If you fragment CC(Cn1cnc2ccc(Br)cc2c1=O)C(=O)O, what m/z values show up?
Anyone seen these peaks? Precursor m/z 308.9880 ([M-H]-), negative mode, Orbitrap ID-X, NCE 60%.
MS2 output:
222.9513 100 C8H4BrN2O-
78.9184 84 Br-
143.0248 7 C8H3N2O-
